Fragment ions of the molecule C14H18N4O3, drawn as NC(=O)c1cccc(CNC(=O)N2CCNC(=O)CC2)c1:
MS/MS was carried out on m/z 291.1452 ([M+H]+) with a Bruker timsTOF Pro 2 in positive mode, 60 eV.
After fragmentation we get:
(77.040, 0.16)
(79.055, 0.11)
(86.061, 0.25)
(89.039, 1.00)
(91.055, 0.12)
(99.056, 0.28)
(106.066, 0.17)
(107.050, 0.07)
(119.049, 0.07)
(132.045, 0.14)
(134.061, 0.16)
(160.041, 0.25)
